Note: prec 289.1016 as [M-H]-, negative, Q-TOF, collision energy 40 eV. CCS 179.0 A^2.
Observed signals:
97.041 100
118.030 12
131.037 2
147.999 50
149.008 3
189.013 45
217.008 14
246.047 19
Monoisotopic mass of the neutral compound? 290.1089. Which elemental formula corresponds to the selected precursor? C15H17N2O2S-. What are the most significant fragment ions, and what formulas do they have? 246.047 C12H10N2O2S-; 217.008 C10H5N2O2S-; 189.013 C9H5N2OS-. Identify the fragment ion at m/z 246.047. C12H10N2O2S-. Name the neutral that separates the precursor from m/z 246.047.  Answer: C3H7. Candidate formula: C15H18N2O2S. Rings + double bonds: 8. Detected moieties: amide, benzene ring, thiazole. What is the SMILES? CCCOc1ccc(-c2csc(NC(=O)CC)n2)cc1.
